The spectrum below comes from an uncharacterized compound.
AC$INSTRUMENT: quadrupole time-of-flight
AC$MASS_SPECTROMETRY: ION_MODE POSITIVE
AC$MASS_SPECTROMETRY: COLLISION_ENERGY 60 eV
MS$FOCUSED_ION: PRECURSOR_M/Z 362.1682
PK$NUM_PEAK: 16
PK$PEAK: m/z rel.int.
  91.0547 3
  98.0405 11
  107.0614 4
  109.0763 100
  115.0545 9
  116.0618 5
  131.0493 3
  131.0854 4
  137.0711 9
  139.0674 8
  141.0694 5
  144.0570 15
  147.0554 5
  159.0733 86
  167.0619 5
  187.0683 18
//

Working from [M+H]+: M = 362.1682 - 1.0073 = 361.1609 Da.
formula_candidates=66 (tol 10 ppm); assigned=C19H21F2N3O2; error=+2.0 ppm; rdbe=10
Key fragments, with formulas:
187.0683 C8H9F2N2O+, loss of C11H13NO
159.0733 C7H9F2N2+, loss of C12H13NO2
137.0711 C7H9N2O+, loss of C12H13F2NO
115.0545 C9H7+, loss of C10H15F2N3O2
109.0763 C6H9N2+, loss of C13H13F2NO2
Candidate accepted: Cc1nn(C(F)F)c(C)c1CC(=O)N1CC=C(c2ccc(O)cc2)CC1, C19H21F2N3O2.
